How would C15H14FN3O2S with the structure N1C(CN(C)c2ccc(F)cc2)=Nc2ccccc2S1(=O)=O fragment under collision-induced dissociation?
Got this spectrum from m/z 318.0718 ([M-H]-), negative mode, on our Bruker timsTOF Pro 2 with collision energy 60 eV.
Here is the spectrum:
strong (>30%): 130.054 [C8H6N2-] 194.016 [C8H6N2O2S-]
medium (5-30%): 107.038 116.038 [C7H4N2-] 117.047 122.007 [C6H4NS-] 132.032 150.002 [C7H4NOS-]
weak (<5%): 102.034 [C7H4N-] 165.996 [C7H4NO2S-]
Ion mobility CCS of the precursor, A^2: 171.0
